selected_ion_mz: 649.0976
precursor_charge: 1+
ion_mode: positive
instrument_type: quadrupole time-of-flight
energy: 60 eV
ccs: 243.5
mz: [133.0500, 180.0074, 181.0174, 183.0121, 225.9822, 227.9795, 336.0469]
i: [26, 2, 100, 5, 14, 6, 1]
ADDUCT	[2M+Na]+
FORMULA	C14H16ClNO3S
GROUPS	methoxy, benzene ring, aryl chloride
SMILES	COc1ccc(CS(=O)Cc2nc(C)c(C)o2)c(Cl)c1
